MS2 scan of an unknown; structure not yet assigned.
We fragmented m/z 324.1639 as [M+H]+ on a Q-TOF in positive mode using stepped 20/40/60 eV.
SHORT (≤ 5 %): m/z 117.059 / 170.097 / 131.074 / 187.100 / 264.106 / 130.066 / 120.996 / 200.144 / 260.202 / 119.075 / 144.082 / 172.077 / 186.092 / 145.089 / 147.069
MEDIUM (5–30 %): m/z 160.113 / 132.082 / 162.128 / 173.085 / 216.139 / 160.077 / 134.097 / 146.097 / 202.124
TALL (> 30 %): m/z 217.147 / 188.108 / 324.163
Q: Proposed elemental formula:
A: C17H25NO3S
Q: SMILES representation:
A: CCc1cccc2c1N(C(=O)C(C)S(=O)(=O)C(C)C)CCC2
